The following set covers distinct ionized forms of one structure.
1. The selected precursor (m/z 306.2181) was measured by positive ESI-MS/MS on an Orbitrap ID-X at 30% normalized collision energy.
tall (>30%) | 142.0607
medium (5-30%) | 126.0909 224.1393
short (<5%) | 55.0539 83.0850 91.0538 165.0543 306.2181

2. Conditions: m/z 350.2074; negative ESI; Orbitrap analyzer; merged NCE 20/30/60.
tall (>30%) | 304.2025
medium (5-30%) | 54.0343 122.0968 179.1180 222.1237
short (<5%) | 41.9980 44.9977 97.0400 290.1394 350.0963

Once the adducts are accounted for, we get 305.2108 from 306.2181 as [M+H]+, 305.2092 from 350.2074 as [M+HCOO]-.
Which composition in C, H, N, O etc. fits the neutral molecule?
C17H27N3O2
Peak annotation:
from the [M+H]+ precursor, 224.1393 C11H18N3O2+; 142.0607 C5H8N3O2+
Propose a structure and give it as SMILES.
n1(C2CCCCC2)c(NC)cc(=O)n(C2CCCCC2)c1=O
